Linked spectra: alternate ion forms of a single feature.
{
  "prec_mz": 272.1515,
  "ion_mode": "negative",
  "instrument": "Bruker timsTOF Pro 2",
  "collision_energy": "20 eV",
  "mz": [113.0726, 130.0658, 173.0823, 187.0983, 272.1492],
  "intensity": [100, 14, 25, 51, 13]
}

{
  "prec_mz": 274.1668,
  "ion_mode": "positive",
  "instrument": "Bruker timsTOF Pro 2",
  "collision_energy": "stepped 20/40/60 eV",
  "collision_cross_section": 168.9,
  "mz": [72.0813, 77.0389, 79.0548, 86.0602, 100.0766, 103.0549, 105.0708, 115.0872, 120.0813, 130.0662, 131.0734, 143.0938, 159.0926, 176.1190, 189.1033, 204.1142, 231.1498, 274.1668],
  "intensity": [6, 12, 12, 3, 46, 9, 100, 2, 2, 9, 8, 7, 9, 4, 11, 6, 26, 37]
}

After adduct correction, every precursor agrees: 273.1588 from 272.1515 as [M-H]-, 273.1595 from 274.1668 as [M+H]+.
What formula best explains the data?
C14H19N5O
Assign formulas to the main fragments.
from the [M-H]- precursor, 187.0983 C10H11N4-; 173.0823 C9H9N4-
Structure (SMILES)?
Cc1ccc(Cc2nnn(CC(=O)NC(C)C)n2)cc1
